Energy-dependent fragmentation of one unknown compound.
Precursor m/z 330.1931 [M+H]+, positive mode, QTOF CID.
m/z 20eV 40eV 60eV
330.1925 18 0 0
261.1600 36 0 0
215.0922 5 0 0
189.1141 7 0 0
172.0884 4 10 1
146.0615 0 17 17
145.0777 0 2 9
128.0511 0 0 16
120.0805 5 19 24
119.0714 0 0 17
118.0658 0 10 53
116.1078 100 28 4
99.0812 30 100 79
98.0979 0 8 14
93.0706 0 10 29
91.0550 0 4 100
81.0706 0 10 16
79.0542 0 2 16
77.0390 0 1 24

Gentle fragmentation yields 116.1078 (C6H14NO+) as the main ion, while stronger fragmentation makes 91.0550 (C7H7+) the main ion.
1. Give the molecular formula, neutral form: C17H23N5O2
2. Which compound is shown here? 3-[1-(oxolan-2-yl)ethyl]-1-({4-[(1H-1,2,4-triazol-1-yl)methyl]phenyl}methyl)urea
3. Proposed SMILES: O1CCCC1C(C)NC(=O)NCc1ccc(Cn2cncn2)cc1
